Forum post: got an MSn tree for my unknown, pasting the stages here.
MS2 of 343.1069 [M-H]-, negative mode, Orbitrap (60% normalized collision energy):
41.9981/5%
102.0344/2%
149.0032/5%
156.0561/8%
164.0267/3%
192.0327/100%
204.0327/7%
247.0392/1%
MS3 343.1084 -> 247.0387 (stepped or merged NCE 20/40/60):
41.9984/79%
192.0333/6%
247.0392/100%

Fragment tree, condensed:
C16H16ClN6O- -(C5H8N2)-> C11H8ClN4O-
Write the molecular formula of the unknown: C16H17ClN6O. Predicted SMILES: Cc1nn(C)cc1C(=O)NCCc1nc(-c2ccc(Cl)cc2)n[nH]1.
